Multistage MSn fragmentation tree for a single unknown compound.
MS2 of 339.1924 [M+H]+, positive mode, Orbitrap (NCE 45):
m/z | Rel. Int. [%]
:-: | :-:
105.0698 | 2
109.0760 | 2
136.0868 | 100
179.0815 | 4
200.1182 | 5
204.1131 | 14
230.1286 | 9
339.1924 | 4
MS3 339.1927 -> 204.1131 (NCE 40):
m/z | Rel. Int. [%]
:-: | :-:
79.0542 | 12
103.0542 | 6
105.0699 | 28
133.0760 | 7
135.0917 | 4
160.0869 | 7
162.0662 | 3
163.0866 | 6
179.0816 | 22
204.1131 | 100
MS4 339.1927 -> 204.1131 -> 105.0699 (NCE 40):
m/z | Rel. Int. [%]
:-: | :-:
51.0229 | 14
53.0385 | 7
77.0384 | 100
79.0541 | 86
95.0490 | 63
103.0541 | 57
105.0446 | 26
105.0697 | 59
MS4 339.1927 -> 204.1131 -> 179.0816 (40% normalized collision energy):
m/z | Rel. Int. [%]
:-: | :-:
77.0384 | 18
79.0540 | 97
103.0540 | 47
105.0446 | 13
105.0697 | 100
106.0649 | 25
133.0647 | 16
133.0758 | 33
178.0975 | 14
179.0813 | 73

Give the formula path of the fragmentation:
C18H23N6O+ -(C7H9N3)-> C11H14N3O+
FORMULA	C18H22N6O
SMILES	Cc1cncnc1N1CCN(C(=O)c2cc3c(nn2)CCCC3)CC1
